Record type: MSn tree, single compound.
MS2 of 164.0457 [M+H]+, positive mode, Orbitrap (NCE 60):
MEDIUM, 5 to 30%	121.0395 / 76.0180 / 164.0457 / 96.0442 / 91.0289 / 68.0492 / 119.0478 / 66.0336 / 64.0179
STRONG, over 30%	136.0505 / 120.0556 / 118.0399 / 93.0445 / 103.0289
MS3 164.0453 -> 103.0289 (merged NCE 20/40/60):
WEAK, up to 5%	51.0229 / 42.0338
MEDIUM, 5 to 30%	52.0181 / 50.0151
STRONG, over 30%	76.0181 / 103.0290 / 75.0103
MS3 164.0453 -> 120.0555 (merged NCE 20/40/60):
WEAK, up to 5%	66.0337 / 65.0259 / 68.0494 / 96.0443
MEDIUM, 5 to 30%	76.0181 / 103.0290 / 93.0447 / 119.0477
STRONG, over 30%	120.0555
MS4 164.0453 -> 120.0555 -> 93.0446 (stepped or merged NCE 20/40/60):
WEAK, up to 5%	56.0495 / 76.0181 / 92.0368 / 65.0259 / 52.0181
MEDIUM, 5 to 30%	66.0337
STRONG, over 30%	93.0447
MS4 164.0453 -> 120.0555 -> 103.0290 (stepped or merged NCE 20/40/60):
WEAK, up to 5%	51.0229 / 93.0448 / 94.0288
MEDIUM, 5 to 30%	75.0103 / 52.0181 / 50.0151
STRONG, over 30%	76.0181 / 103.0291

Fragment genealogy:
C7H6N3O2+ -(CH3NO2)-> C6H3N2+
C7H6N3O2+ -(CO2)-> C6H6N3+ -(CHN)-> C5H5N2+
C7H6N3O2+ -(CO2)-> C6H6N3+ -(H3N)-> C6H3N2+
- Empirical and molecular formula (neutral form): C7H5N3O2
- Assigned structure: O=C(O)c1cnc2nc[nH]c2c1
- Record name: 3H-IMIDAZO[4,5-B]PYRIDINE-6-CARBOXYLIC ACID
